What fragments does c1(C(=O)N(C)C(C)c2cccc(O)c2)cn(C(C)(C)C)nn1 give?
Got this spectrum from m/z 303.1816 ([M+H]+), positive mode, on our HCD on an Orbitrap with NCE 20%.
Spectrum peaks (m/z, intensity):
tall, over 30%: 127.0612. medium, 5 to 30%: 82.0284; 99.0550; 121.0646; 183.1241. short, up to 5%: 86.0234.
